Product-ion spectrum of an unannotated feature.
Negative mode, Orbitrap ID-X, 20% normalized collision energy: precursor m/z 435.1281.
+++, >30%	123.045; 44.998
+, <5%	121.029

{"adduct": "[M+HCOO]-", "formula": "C20H22O8", "class": "Organic oxygen compounds > Organooxygen compounds > Carbohydrates and carbohydrate conjugates", "np_class": "Shikimates and Phenylpropanoids / Phenolic acids (C6-C1) / Simple phenolic acids", "name": "Populin", "smiles": "O=C(OCC1OC(Oc2ccccc2CO)C(O)C(O)C1O)c1ccccc1"}
